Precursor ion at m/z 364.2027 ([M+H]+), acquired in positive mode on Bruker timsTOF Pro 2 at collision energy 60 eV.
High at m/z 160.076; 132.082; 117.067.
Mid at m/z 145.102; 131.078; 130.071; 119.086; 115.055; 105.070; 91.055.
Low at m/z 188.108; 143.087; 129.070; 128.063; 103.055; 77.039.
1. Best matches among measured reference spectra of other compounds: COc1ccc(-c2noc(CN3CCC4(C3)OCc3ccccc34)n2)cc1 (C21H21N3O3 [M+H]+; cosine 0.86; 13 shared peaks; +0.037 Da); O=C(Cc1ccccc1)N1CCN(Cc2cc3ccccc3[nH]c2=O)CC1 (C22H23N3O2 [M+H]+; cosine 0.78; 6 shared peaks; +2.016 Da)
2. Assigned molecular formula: C22H25N3O2
3. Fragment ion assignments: 160.076 C10H10NO+, 145.102 C11H13+, 132.082 C9H10N+, 119.086 C9H11+, 91.055 C7H7+
4. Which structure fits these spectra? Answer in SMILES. CN1C(=O)Cc2cc(CNC(=O)N3CCCc4ccccc4CC3)ccc21
